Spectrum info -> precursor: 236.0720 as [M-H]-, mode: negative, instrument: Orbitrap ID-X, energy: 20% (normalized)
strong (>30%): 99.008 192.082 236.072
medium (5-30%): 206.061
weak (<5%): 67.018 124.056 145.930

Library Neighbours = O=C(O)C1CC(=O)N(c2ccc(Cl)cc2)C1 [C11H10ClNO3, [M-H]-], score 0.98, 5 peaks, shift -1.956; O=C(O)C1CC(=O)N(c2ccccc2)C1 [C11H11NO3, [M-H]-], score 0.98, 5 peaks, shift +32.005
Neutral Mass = 237.0801
Formula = C12H12FNO3
Fragments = 206.061 C11H9FNO2-; 192.082 C11H11FNO-; 99.008 C4H3O3-
Neutral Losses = CH2O (formaldehyde) to 206.061; CO2 (carbon dioxide) to 192.082
Smiles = Cc1ccc(N2CC(C(=O)O)CC2=O)cc1F
Name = 1-(3-fluoro-4-methylphenyl)-5-oxopyrrolidine-3-carboxylic acid
